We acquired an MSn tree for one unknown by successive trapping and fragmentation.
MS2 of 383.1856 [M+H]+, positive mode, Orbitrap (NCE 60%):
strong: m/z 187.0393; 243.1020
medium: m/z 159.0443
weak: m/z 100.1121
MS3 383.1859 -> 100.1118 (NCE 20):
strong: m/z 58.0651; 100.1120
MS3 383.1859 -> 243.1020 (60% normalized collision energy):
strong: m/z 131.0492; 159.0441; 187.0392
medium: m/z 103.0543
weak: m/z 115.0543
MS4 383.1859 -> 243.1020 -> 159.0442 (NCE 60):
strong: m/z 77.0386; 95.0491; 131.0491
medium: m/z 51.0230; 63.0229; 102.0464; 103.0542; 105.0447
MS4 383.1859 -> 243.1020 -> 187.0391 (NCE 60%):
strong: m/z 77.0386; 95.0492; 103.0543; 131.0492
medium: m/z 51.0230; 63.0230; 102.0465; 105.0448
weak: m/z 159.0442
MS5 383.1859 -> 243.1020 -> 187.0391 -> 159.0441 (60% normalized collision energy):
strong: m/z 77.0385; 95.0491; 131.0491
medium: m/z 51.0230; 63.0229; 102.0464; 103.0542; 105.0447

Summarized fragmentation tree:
C23H27O5+ -(C8H12O2)-> C15H15O3+ -(C5H8O)-> C10H7O2+
C23H27O5+ -(C8H12O2)-> C15H15O3+ -(C4H8)-> C11H7O3+ -(CO)-> C10H7O2+
formula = C23H26O5
smiles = CC1(C)CC(=O)C2=C(C1)OC1=C(C(=O)CC(C)(C)C1)C2c1ccc(O)cc1O
